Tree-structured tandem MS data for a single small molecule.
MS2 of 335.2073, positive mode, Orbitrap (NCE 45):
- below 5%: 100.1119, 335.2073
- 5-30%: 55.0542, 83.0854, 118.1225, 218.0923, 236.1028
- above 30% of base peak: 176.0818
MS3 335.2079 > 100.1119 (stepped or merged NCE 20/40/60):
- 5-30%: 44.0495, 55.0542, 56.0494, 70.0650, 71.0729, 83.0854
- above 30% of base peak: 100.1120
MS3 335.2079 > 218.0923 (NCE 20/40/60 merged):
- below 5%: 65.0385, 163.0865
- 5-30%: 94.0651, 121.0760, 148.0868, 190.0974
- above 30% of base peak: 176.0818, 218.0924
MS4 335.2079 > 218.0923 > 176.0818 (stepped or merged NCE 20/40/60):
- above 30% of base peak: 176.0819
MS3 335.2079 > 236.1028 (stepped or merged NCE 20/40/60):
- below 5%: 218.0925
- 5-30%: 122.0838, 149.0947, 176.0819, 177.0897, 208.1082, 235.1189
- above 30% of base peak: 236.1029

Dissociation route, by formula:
C17H27N4O3+ -(C11H13N3O3)-> C6H14N+
C17H27N4O3+ -(C6H15NO)-> C11H12N3O2+ -(C2H2O)-> C9H10N3O+
Adduct: [M+H]+
Formula: C17H26N4O3
Smiles: C(O)C(NC(=O)CCc1c(C)nc2cc(=O)[nH]n2c1C)C(C)CC
